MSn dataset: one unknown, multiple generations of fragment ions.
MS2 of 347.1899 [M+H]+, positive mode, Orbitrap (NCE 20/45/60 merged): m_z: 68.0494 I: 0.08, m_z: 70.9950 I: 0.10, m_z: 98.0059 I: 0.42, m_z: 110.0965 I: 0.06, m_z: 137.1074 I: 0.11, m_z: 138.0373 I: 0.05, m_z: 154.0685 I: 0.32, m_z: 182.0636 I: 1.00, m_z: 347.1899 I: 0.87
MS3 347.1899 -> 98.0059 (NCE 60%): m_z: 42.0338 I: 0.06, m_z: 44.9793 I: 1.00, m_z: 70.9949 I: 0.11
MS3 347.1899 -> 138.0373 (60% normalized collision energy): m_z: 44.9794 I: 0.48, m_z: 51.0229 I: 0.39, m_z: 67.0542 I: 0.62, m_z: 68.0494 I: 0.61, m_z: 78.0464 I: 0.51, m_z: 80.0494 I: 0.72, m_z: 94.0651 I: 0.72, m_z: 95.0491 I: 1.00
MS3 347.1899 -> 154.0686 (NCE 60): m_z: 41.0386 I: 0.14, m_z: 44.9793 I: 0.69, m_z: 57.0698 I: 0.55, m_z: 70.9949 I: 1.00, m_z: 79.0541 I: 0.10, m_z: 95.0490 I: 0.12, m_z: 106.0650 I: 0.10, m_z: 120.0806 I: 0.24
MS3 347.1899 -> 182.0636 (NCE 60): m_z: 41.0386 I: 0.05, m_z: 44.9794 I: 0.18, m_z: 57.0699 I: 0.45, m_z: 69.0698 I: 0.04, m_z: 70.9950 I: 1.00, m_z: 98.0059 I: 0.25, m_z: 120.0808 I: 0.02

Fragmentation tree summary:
C18H27N4OS+ -(C14H23N3O)-> C4H4NS+
C18H27N4OS+ -(C11H19N3O)-> C7H8NS+
C18H27N4OS+ -(C10H15N3O)-> C8H12NS+
C18H27N4OS+ -(C9H15N3)-> C9H12NOS+
formula: C18H26N4OS
smiles: Cc1nc(C(C)(C)C)sc1C(=O)N(C)Cc1cnc(C(C)C)nc1
